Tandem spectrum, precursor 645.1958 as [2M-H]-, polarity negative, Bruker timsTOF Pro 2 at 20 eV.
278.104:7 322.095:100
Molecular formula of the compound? C16H13N5O3. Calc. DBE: 13.
